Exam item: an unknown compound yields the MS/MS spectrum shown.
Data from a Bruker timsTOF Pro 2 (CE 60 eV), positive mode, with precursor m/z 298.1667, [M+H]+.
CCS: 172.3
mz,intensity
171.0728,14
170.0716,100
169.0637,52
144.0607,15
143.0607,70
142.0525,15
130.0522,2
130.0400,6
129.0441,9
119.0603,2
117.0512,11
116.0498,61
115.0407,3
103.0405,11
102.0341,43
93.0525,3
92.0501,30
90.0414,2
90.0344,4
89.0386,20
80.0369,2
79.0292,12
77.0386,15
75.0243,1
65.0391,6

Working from [M+H]+: M = 298.1667 - 1.0073 = 297.1594 Da.
Tolerance 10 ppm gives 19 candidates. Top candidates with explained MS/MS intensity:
C16H19N5O +1.6 ppm, 92%
C13H20FN5O2 -2.3 ppm, 46%
C8H23N7O3S +3.8 ppm, 57%
C13H23N5OS -9.8 ppm, 48%
Given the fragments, C16H19N5O is the most plausible formula (+1.6 ppm; RDBE 10).
Assign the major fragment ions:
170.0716 C10H8N3+, loss of C6H12N2O
169.0637 C12H9O+, loss of C4H11N5
143.0607 C9H7N2+, loss of C7H13N3O
116.0498 C8H6N+, loss of C8H14N4O
102.0341 C7H4N+, loss of C9H16N4O
92.0501 C6H6N+, loss of C10H14N4O
89.0386 C7H5+, loss of C9H15N5O
Fragments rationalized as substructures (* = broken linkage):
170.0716 *c1cccc(Nc2cnccn2)c1
92.0501 *Nc1cccc(*)c1
Top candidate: N-[3-(2-methylpiperazine-1-carbonyl)phenyl]pyrazin-2-amine, C16H19N5O, SMILES CC1CNCCN1C(=O)c1cccc(Nc2cnccn2)c1
